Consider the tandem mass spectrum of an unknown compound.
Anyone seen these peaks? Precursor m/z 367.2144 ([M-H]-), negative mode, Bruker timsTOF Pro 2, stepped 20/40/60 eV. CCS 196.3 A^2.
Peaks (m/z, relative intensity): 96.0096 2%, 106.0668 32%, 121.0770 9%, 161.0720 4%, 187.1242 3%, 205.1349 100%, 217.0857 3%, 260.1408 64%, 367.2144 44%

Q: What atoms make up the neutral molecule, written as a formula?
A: C21H28N4O2
Q: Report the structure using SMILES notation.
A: CCCN(CC(=O)Nc1ccccc1C)C(=O)Cn1cnc2c1CCCC2
